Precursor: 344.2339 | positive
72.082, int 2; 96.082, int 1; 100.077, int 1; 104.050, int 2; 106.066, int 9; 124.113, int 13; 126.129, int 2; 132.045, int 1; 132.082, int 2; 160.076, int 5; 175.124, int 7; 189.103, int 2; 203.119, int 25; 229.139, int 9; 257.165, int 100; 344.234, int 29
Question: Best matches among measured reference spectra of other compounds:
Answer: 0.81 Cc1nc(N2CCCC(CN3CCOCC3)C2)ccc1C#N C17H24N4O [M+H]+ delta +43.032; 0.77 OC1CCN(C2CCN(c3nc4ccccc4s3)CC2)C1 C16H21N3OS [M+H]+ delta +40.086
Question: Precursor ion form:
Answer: [M+H]+
Question: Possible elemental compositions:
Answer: C20H29N3O2 (+1.9 ppm), C18H34NO3P (-2.9 ppm), C19H34ClNO2 (-3.4 ppm), C14H31F2N3O4 (-4.8 ppm), C13H26FN9O (+6.4 ppm); 21 CHNOPSFCl formulas within 10 ppm
Question: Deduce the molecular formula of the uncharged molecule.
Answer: C20H29N3O2
Question: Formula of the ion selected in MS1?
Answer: C20H30N3O2+
Question: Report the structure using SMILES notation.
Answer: O=C1C(N2CCCC(N3CCOCC3)CC2)CCN1c1ccccc1
Question: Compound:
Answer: 3-[4-(morpholin-4-yl)azepan-1-yl]-1-phenylpyrrolidin-2-one
Question: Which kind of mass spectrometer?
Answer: Bruker timsTOF Pro 2
Question: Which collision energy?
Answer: 20/40/60 eV combined
Question: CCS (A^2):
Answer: 181.3
